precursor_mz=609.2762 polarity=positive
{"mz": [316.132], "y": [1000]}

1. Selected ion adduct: [2M+Na]+
2. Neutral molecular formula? C16H20FNO3
3. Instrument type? Bruker timsTOF Pro 2
4. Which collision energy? stepped 20/40/60 eV
5. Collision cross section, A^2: 237.0
